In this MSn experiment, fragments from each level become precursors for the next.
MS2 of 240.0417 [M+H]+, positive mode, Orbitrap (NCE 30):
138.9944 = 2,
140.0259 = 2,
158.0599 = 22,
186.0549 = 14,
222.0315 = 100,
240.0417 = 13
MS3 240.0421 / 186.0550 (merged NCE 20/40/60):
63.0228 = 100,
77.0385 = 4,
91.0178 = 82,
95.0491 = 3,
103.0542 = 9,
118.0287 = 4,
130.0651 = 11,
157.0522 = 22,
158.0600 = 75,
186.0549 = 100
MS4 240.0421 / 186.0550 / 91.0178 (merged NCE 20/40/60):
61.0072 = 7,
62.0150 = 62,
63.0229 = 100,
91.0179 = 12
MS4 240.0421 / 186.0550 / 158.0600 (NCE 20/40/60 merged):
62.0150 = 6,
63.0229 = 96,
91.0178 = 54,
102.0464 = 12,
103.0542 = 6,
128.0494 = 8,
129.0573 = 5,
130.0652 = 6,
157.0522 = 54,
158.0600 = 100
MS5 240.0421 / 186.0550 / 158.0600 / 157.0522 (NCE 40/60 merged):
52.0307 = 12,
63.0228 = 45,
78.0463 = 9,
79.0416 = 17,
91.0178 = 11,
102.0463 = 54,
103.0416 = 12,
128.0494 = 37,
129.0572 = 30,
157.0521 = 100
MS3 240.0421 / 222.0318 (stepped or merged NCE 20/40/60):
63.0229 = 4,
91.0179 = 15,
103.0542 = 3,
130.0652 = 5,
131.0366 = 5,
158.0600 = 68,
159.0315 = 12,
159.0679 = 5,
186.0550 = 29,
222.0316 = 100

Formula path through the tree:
C11H11ClNO3+, minus ClH3O gives C11H8NO2+, minus C5H5NO gives C6H3O+
C11H11ClNO3+, minus ClH3O gives C11H8NO2+, minus CO gives C10H8NO+, minus H gives C10H7NO+
C11H11ClNO3+, minus H2O gives C11H9ClNO2+
Formula: C11H10ClNO3
Smiles: O=C(O)c1ccc(Cl)c(N2CCCC2=O)c1
